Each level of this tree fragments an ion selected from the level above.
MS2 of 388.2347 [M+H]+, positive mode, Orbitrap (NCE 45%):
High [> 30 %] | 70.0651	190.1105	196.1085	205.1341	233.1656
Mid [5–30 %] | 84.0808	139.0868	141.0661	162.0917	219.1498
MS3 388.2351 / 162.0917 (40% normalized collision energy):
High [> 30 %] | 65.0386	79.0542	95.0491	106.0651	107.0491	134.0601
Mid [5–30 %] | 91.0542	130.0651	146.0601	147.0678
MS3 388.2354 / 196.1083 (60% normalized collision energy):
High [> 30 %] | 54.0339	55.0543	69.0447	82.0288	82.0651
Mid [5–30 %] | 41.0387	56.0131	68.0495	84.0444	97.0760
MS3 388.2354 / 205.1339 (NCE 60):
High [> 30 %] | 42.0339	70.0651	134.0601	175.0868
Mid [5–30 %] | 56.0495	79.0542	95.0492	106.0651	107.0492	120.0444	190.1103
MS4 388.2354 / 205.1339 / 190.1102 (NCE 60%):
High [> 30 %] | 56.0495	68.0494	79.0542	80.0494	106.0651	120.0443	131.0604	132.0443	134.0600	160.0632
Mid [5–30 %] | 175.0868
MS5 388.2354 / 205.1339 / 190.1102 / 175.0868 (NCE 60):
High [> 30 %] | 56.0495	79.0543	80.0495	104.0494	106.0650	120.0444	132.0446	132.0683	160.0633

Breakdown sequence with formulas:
C20H30N5O3+, minus C10H18N4O2 gives C10H12NO+
C20H30N5O3+, minus C11H16N2O gives C9H14N3O2+
C20H30N5O3+, minus C8H13N3O2 gives C12H17N2O+, minus CH3 gives C11H14N2O+, minus CH3 gives C10H11N2O+
Formula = C20H29N5O3
Smiles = COc1ccccc1N1CCN(CCCNc2cc(=O)n(C)c(=O)n2C)CC1
Name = urapidil
